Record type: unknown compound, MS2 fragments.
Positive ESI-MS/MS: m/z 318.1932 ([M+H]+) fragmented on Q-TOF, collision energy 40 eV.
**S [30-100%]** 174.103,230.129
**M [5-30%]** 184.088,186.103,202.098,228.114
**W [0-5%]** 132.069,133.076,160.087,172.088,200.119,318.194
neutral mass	317.1852
precursor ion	C16H24N5O2+
fragments	230.129 C13H16N3O+, 202.098 C11H12N3O+, 186.103 C11H12N3+, 184.088 C11H10N3+, 174.103 C10H12N3+
formula	C16H23N5O2
smiles	CN(CC(N)=O)CC1CN(c2nc3ccccc3n2C)CCO1
